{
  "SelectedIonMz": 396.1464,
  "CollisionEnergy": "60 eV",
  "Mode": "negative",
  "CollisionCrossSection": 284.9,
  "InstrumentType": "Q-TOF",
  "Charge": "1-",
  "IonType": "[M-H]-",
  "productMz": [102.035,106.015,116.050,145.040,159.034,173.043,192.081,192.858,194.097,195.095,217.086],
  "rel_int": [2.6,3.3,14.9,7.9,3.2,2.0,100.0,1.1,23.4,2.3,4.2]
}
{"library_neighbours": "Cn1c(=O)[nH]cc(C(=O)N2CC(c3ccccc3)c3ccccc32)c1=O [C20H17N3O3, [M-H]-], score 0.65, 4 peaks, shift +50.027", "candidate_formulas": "C23H19N5O2 (-0.5 ppm), C21H24N3O3P (-4.7 ppm), C16H29Cl2F4NO (-6.4 ppm), C20H29ClNO3P (-9.3 ppm); 109 CHNOPSFCl formulas within 10 ppm", "formula": "C23H19N5O2", "smiles": "Cc1c(C(=O)N2CC(c3ccccc3)c3ccccc32)cnn1-c1ccc(=O)[nH]n1", "name": "6-[5-methyl-4-(3-phenyl-2,3-dihydro-1H-indole-1-carbonyl)-1H-pyrazol-1-yl]-2,3-dihydropyridazin-3-one"}
